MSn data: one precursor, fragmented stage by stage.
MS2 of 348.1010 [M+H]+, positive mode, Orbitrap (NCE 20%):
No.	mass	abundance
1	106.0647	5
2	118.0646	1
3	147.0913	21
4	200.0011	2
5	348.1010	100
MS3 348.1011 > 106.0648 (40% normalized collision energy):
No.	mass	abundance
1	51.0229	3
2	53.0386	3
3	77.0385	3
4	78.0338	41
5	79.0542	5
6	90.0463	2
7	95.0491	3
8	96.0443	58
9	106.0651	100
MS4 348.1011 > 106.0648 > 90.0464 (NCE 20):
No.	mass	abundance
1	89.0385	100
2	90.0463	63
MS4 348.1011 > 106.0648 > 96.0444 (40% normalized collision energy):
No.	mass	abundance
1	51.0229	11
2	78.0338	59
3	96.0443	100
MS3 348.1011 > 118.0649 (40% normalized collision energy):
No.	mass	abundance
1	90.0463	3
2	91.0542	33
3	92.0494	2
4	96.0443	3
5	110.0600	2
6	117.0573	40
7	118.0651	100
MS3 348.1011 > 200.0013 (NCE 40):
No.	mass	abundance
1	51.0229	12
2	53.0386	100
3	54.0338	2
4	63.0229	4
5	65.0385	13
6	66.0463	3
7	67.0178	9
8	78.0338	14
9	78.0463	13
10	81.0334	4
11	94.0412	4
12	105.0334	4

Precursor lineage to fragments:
C16H18N3O4S+ -(C9H10N2O4S)-> C7H8N+ -(H2N)-> C7H6+
C16H18N3O4S+ -(C8H10N2O4S)-> C8H8N+
C16H18N3O4S+ -(C9H12N2)-> C7H6NO4S+
{"formula": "C16H17N3O4S", "smiles": "Cc1cccc([N+](=O)[O-])c1S(=O)(=O)N1CCC(c2ccccn2)C1"}
